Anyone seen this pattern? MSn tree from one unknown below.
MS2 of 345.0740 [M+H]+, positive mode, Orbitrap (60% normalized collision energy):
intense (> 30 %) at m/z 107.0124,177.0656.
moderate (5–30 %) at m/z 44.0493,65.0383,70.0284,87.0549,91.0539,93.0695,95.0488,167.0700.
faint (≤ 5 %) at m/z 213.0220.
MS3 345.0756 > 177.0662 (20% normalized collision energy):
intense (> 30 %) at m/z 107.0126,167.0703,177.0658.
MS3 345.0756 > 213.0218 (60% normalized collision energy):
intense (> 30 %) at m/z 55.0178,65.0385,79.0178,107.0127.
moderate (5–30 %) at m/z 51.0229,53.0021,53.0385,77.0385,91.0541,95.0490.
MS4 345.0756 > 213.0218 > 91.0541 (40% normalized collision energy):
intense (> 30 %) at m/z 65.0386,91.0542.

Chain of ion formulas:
C13H17N2O7S+ -(C4H8N2O3)-> C9H9O4S+ -(C2H2O4S)-> C7H7+
Formula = C13H16N2O7S
Smiles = NC(=O)CC(NS(=O)(=O)c1ccc2c(c1)OCCCO2)C(=O)O
